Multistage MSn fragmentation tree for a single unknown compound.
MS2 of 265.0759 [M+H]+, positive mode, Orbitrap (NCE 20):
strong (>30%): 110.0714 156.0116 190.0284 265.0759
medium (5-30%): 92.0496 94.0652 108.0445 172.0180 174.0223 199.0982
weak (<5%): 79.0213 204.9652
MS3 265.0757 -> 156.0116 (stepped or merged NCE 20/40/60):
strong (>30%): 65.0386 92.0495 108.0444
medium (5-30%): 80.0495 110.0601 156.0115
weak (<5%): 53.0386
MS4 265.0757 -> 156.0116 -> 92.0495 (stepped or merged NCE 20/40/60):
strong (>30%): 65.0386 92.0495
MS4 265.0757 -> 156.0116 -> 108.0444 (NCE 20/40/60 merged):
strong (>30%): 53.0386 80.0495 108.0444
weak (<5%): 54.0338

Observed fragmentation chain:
C11H13N4O2S+ -(C5H7N3)-> C6H6NO2S+ -(O2S)-> C6H6N+
C11H13N4O2S+ -(C5H7N3)-> C6H6NO2S+ -(OS)-> C6H6NO+
FORMULA: C11H12N4O2S
NAME: sulfamerazine
SMILES: Cc1ccnc(NS(=O)(=O)c2ccc(N)cc2)n1
